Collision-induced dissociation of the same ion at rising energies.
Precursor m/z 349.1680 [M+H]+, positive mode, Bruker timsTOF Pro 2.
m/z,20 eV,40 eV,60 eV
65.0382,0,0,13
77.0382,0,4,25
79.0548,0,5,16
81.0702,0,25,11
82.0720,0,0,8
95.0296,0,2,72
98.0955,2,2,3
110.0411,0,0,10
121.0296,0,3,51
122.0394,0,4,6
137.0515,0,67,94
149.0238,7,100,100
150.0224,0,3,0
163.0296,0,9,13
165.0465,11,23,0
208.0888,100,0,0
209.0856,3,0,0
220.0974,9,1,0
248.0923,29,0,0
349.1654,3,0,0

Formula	C17H21FN4O3
Name	1-{1-[3-(3-fluorophenyl)-1,2,4-oxadiazol-5-yl]ethyl}-3-(3-hydroxy-2,2-dimethylcyclobutyl)urea
Smiles	CC(NC(=O)NC1CC(O)C1(C)C)c1nc(-c2cccc(F)c2)no1
